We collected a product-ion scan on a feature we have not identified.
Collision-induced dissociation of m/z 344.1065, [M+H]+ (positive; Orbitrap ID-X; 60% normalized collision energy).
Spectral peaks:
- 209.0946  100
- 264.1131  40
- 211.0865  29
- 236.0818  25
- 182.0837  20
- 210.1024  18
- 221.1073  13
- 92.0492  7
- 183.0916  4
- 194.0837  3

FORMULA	C17H17N3O3S
GROUPS	amide; benzene ring; imidazole
SMILES	CS(=O)(=O)CCC(=O)Nc1ccc(-n2cnc3ccccc32)cc1
